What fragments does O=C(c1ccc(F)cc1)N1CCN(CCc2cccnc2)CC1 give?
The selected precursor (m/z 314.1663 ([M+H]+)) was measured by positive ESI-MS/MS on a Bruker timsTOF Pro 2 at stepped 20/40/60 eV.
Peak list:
123.024 | 100
314.167 | 62
95.030 | 36
221.109 | 7
106.066 | 5
271.125 | 5
75.023 | 4
166.067 | 4
74.016 | 2
CCS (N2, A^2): 169.3
